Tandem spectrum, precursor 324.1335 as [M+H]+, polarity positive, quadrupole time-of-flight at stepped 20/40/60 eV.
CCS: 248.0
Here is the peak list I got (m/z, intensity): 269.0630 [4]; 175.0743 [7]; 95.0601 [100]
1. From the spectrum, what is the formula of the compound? C18H17N3O3
2. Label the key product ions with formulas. 95.0601 C5H7N2+
3. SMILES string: Cn1cc(COC(=O)c2nc(-c3ccccc3)oc2C2CC2)cn1
4. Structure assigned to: (1-methyl-1H-pyrazol-4-yl)methyl 5-cyclopropyl-2-phenyl-1,3-oxazole-4-carboxylate
